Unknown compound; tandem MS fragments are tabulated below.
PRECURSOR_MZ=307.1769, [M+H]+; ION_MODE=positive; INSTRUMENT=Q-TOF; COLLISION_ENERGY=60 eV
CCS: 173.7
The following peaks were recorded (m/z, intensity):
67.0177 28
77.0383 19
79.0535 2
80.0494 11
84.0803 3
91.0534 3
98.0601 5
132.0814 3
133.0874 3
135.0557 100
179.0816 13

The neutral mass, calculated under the [M+H]+ assumption, is 307.1769 - 1.0073 = 306.1696 Da.
Candidates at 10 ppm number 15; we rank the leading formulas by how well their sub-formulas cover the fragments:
C15H22N4O3 +1.4 ppm, 100%
C13H19FN8 -6.7 ppm, 93%
C13H21F3N4O +9.4 ppm, 46%
m/z 179.0816 unexplained by C13H19FN8; explained by C15H22N4O3 as C9H11N2O2+.
The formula C15H22N4O3 best accounts for the observed fragments, at +1.4 ppm and RDBE 7.
Peak-by-peak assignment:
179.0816 C9H11N2O2+, loss of C6H12N2O
135.0557 C7H7N2O+, loss of C8H16N2O2
98.0601 C5H8NO+, loss of C10H15N3O2
84.0803 C5H10N+, loss of C10H13N3O3
80.0494 C5H6N+, loss of C10H17N3O3
67.0177 C4H3O+, loss of C11H20N4O2
The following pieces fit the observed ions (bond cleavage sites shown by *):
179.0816 *C(=O)c1n[nH]c2c1CC(C)OC2C
Our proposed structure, [nH]1nc(C(=O)N2CC(=O)NC(C)(C)C2)c2c1C(C)OC(C)C2, matches the formula C15H22N4O3.
